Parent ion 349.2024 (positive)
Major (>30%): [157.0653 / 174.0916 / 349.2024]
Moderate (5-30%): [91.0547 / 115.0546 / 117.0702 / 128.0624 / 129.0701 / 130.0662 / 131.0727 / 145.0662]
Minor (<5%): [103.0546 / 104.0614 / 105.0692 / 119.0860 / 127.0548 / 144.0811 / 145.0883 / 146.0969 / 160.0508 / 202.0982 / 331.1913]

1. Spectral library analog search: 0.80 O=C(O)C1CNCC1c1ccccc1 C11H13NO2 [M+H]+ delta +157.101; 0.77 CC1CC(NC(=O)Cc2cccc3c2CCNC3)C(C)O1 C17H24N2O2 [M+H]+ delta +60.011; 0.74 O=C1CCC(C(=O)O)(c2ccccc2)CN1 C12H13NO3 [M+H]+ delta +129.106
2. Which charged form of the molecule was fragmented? [M+H]+
3. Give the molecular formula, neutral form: C21H24N4O
4. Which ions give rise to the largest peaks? 174.0916 C11H12NO+; 157.0653 C11H9O+; 131.0727 C9H9N+; 130.0662 C9H8N+; 129.0701 C10H9+; 117.0702 C9H9+; 115.0546 C9H7+; 91.0547 C7H7+
5. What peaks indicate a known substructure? 91.0547 = benzyl/tropylium
6. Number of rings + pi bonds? 12
7. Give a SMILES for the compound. CCCn1c(NC(=O)c2ccc3c(c2)CCNCC3)nc2ccccc21
8. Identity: N-(1-propyl-1H-1,3-benzodiazol-2-yl)-2,3,4,5-tetrahydro-1H-3-benzazepine-7-carboxamide
9. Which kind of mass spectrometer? Bruker timsTOF Pro 2
10. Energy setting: stepped 20/40/60 eV
11. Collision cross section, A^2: 191.5
